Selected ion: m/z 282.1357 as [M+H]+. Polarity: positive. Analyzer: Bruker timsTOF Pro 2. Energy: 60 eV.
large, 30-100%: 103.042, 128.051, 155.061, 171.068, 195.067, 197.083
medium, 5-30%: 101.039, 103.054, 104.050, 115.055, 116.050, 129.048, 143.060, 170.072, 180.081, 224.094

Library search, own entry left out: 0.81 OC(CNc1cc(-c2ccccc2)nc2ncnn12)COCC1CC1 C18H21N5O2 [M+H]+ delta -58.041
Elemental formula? C15H15N5O
What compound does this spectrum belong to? (3S)-1-{5-phenyl-[1,2,4]triazolo[1,5-a]pyrimidin-7-yl}pyrrolidin-3-ol
SMILES: OC1CCN(c2cc(-c3ccccc3)nc3ncnn23)C1
